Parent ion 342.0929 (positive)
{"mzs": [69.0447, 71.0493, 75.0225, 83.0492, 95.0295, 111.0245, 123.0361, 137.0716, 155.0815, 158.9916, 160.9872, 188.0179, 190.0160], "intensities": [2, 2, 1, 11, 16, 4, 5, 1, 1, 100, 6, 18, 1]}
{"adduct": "[M+H]+", "candidate_formulas": "C14H16FN3O4S (+3.1 ppm), C11H20ClF4NO2S (+4.9 ppm), C11H12FN7O5 (-8.1 ppm), C19H16FNO2S (-8.7 ppm); 86 CHNOPSFCl formulas within 10 ppm", "formula": "C14H16FN3O4S", "fragments": "188.0179 C7H7FNO2S+, 158.9916 C6H4FO2S+, 95.0295 C6H4F+", "smiles": "Cc1noc(C2OCCC2CNS(=O)(=O)c2ccccc2F)n1", "instrument": "Bruker timsTOF Pro 2", "collision_energy": "40 eV", "ccs": "167.6"}
